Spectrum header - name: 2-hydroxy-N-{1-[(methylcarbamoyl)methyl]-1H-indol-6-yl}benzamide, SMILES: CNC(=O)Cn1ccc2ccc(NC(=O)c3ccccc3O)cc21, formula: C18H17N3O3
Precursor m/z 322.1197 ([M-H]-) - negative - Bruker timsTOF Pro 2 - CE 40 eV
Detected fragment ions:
93.034, 37.9 "C6H5O-"
118.030, 2.2 "C7H4NO-"
130.054, 100.0 "C8H6N2-"
143.061, 9.2 "C9H7N2-"
145.077, 30.1 "C9H9N2-"
171.055, 3.3 "C10H7N2O-"
202.097, 7.1 "C11H12N3O-"
247.087, 2.1 "C16H11N2O-"
250.074, 19.5 "C15H10N2O2-"
251.082, 2.3 "C15H11N2O2-"
263.082, 9.5 "C16H11N2O2-"
265.098, 17.7 "C16H13N2O2-"
322.120, 12.0 "C18H16N3O3-"
